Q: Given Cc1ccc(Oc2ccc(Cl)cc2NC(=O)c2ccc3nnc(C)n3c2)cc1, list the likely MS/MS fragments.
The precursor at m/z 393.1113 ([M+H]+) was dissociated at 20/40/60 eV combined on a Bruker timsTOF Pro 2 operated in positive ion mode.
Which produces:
121.040 6
132.056 12 C7H6N3+
133.064 49
160.051 5 C8H6N3O+
217.029 14
285.054 5 C14H10ClN4O+
393.112 100 C21H18ClN4O2+
CCS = 197.8
